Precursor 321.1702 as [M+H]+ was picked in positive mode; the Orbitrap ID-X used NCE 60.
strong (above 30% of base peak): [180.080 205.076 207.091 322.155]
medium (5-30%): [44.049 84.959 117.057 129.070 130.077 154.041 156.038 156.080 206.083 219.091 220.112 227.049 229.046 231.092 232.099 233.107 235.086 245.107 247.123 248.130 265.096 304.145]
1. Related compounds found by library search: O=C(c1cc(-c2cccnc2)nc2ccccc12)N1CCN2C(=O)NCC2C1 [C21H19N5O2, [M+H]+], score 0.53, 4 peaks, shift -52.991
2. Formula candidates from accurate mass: C11H24N6O3S (-0.4 ppm), C18H24O5 (+1.7 ppm), C19H20N4O (-2.5 ppm); 16 CHNOPSFCl formulas within 5 ppm
3. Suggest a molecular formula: C19H20N4O
4. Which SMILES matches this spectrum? c1c2cccc(C(N)=O)c2nn1-c1ccc(C2CCCNC2)cc1
5. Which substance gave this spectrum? Niraparib
